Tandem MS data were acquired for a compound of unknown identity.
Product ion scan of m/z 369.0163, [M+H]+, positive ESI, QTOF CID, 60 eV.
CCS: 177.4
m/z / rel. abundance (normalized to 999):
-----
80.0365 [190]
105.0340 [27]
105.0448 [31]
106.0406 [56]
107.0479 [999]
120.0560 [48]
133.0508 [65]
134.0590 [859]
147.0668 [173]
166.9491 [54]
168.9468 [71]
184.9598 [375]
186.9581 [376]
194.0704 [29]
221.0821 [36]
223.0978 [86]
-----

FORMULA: C14H11BrF2N4O
SMILES: c1cc(CNc2cnc3[nH]ncc3c2)cc(Br)c1OC(F)F
